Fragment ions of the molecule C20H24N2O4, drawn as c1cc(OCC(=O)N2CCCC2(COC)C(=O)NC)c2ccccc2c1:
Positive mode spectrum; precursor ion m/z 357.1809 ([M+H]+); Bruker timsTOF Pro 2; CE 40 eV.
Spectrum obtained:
pico m/z 82.066, int. 6.8 (C5H8N+) | pico m/z 96.082, int. 5.2 (C6H10N+) | pico m/z 97.089, int. 15.4 (C6H11N+) | pico m/z 112.076, int. 9.8 (C6H10NO+) | pico m/z 113.084, int. 3.8 (C6H11NO+) | pico m/z 114.092, int. 55.0 (C6H12NO+) | pico m/z 124.076, int. 66.0 (C7H10NO+) | pico m/z 126.092, int. 21.1 (C7H12NO+) | pico m/z 127.055, int. 7.0 (C10H7+) | pico m/z 129.070, int. 18.5 (C10H9+) |
pico m/z 155.095, int. 9.2 (C8H13NO2+) | pico m/z 157.066, int. 100.0 (C11H9O+) | pico m/z 185.061, int. 2.9 (C12H9O2+) | pico m/z 209.096, int. 2.6 | pico m/z 238.124, int. 5.2 (C16H16NO+) | pico m/z 270.149, int. 4.0 (C17H20NO2+)
